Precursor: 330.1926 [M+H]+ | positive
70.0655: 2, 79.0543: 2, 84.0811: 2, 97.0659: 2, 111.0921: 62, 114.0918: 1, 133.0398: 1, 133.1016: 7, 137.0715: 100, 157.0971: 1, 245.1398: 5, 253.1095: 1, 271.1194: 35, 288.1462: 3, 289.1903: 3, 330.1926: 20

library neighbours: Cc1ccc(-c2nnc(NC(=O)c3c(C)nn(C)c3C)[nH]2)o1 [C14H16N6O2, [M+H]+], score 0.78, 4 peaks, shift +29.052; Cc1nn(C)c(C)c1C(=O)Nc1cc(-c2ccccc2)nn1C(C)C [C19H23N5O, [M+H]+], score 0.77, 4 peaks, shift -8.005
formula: C17H23N5O2
groups: amide, urea, benzene ring, pyrazole
smiles: Cc1nn(C)c(C)c1C(=O)Nc1cccc(NC(=O)NC(C)C)c1
instrument: Bruker timsTOF Pro 2
collision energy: stepped 20/40/60 eV
ccs: 176.5
